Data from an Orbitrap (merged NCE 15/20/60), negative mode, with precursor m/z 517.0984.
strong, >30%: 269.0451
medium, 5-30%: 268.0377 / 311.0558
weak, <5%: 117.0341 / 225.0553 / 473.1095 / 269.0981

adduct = [M-H]-
neutral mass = 518.1060
formula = C24H22O13
precursor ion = C24H21O13-
fragments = 311.0558 C17H11O6-, 269.0451 C15H9O5-, 268.0377 C15H8O5-
rdbe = 14
class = Flavonoids
np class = Shikimates and Phenylpropanoids; Flavonoids
smiles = O=C(O)CC(=O)OCC1OC(Oc2cc(O)c3c(=O)cc(-c4ccc(O)cc4)oc3c2)C(O)C(O)C1O
name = 6''-Malonylcosmosiin
